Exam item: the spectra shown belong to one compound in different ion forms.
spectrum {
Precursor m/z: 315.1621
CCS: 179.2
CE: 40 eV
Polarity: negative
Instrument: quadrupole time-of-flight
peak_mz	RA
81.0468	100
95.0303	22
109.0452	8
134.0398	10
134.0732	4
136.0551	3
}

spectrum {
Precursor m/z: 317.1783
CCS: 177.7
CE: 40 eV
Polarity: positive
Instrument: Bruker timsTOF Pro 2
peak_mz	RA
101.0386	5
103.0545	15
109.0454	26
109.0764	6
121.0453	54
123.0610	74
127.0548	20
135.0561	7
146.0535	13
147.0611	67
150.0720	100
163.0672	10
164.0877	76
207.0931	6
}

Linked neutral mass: 316.1694 from 315.1621 as [M-H]-; 316.1710 from 317.1783 as [M+H]+
{"formula": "C17H21FN4O", "fragments": "from the [M+H]+ precursor, 164.0877 C10H11FN+; 150.0720 C9H9FN+; 123.0610 C8H8F+; 121.0453 C8H6F+; 109.0454 C7H6F+", "smiles": "Cc1cnn(CCNC(C(=O)NC2CC2)c2ccc(F)cc2)c1", "name": "N-cyclopropyl-2-(4-fluorophenyl)-2-{[2-(4-methyl-1H-pyrazol-1-yl)ethyl]amino}acetamide"}
